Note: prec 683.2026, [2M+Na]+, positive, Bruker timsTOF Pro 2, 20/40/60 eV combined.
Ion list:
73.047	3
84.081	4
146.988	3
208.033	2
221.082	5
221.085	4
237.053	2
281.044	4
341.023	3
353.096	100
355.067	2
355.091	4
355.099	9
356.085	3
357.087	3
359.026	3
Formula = C14H22N2O3S2
Groups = sulfone, urea, thiophene
Smiles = CC1CN(C(=O)NCC(C)(C)c2cccs2)CCS1(=O)=O
Name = 2-methyl-N-[2-methyl-2-(thiophen-2-yl)propyl]-1,1-dioxo-1lambda6-thiomorpholine-4-carboxamide
